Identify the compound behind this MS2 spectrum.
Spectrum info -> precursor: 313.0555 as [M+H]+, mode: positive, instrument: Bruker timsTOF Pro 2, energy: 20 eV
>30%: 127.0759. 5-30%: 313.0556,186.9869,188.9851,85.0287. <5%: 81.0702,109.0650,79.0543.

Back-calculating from [M+H]+, 313.0555 - 1.0073 yields a neutral mass of 312.0482 Da.
The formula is C13H17BrN2O2 (+2.8 ppm, RDBE 6).
Key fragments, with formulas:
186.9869 C6H8BrN2+, loss of C7H10O2
127.0759 C7H11O2+, loss of C6H7BrN2
85.0287 C4H5O2+, loss of C9H13BrN2
81.0702 C6H9+, loss of C7H9BrN2O2
For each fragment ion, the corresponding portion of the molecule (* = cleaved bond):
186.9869 *Nc1cc(C)c(Br)cn1
127.0759 *C(=O)CCC1CCCO1
Answer: C13H17BrN2O2, C(CC1CCCO1)C(=O)Nc1cc(C)c(Br)cn1
